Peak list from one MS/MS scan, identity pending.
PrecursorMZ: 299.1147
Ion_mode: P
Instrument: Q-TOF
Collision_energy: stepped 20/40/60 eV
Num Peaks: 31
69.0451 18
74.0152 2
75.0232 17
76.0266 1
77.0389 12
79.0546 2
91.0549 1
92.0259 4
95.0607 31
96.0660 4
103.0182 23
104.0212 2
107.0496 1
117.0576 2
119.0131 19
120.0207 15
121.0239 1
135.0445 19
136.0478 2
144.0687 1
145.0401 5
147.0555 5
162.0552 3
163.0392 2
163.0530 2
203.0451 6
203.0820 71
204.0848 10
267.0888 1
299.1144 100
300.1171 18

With [M+H]+ as the ion type, we get M = 299.1147 - 1.0073 = 298.1074.
Formula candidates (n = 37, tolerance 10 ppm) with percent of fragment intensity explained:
C12H15FN4O4 -1.0 ppm, 86%
C13H19N2O4P -2.8 ppm, 86%
C15H14N4O3 +2.8 ppm, 87%
C12H18N4O3S -8.5 ppm, 88%
Parsimony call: C15H14N4O3 (+2.8 ppm, RDBE 11) beats C12H18N4O3S, which covers the fragments equally but needs more heteroatom kinds.
With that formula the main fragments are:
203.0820 C11H11N2O2+, loss of C4H4N2O
135.0445 C8H7O2+, loss of C7H8N4O
119.0131 C7H3O2+, loss of C8H12N4O
103.0182 C7H3O+, loss of C8H12N4O2
95.0607 C5H7N2+, loss of C10H8N2O3
75.0232 C6H3+, loss of C9H12N4O3
69.0451 C3H5N2+, loss of C12H10N2O3
Parts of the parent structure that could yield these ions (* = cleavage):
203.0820 *C(=O)c1ccc(-c2noc(C(*)C)n2)cc1
135.0445 *c1ccc(C(=O)OC)cc1
119.0131 *OC(=O)c1ccc(*)cc1
103.0182 *C(=O)c1ccc(*)cc1
The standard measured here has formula C15H14N4O3 and structure c1(C(C)n2ccnc2)nc(-c2ccc(C(=O)OC)cc2)no1.
